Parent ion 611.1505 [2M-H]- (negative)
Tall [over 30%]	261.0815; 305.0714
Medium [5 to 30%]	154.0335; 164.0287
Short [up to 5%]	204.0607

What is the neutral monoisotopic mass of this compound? 306.0787. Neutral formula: C13H14N4O3S. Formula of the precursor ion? C26H27N8O6S2-. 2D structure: Cn1cc(-c2ncc(C(=O)N3CCCC3C(=O)O)s2)cn1. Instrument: Bruker timsTOF Pro 2. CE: 20/40/60 eV combined. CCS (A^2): 223.4.
